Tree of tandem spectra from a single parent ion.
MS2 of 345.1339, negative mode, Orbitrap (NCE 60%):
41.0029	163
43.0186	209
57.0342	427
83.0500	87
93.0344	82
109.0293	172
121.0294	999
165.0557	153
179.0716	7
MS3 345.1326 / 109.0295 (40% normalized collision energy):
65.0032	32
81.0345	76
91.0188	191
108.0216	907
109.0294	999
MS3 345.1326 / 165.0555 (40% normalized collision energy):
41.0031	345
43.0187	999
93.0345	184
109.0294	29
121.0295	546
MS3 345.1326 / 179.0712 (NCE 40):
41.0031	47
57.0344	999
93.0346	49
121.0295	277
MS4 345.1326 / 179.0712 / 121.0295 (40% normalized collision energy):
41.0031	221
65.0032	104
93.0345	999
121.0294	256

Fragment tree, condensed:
C19H21O6-, minus C13H16O4 gives C6H5O2-
C19H21O6-, minus C10H12O3 gives C9H9O3-
C19H21O6-, minus C9H10O3 gives C10H11O3-, minus C3H6O gives C7H5O2-
Question: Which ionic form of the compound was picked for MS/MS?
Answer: [M-H]-
Question: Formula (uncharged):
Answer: C19H22O6
Question: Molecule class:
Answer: Phenylpropanoids and polyketides > Diarylheptanoids > Linear diarylheptanoids
Question: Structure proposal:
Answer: O=C(CCc1ccc(O)c(O)c1)CCC(O)Cc1ccc(O)c(O)c1
